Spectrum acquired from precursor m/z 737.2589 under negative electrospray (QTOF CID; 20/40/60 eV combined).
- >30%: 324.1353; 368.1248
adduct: [2M-H]-
formula: C19H19N3O5
precursor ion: C38H37N6O10-
fragments: 368.1248 C19H18N3O5-, 324.1353 C18H18N3O3-
rdbe: 12
groups: carboxylic acid; amide; benzene ring; furan; pyrazole
smiles: Cc1c(C(=O)Nc2ccc3oc(C(=O)O)cc3c2)cnn1C1CCOCC1
